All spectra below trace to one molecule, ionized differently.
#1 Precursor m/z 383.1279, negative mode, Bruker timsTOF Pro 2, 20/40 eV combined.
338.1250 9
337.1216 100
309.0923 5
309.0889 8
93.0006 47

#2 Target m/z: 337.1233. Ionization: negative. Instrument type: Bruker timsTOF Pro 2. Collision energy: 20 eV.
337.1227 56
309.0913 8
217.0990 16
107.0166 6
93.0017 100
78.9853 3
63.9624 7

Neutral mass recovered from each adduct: 338.1297 from 383.1279 as [M+HCOO]-; 338.1306 from 337.1233 as [M-H]-.
Question: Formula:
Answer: C16H22N2O4S
Question: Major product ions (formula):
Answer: from the [M-H]- precursor, 309.0913 C14H17N2O4S-, 217.0990 C12H13N2O2-, 107.0166 C3H7O2S-, 93.0017 C2H5O2S-, 63.9624 O2S-
Question: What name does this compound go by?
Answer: N-[2-(ethanesulfonyl)ethyl]-4-(2-oxopiperidin-1-yl)benzamide
Question: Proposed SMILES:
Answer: CCS(=O)(=O)CCNC(=O)c1ccc(N2CCCCC2=O)cc1
